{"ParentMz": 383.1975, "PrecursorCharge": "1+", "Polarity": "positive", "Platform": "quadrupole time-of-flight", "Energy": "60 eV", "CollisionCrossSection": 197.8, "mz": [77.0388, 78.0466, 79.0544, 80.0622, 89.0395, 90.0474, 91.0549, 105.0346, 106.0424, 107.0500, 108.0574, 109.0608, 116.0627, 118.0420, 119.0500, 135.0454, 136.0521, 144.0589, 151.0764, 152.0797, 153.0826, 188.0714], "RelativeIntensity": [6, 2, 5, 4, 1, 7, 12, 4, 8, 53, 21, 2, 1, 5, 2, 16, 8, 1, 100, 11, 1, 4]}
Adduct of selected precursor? [M+H]+. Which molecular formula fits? C22H26N2O4. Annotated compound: N-[(3,4-dimethoxyphenyl)methyl]-N-ethyl-2-oxo-2,3,4,5-tetrahydro-1H-1-benzazepine-7-carboxamide. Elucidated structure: CCN(Cc1ccc(OC)c(OC)c1)C(=O)c1ccc2c(c1)CCCC(=O)N2.
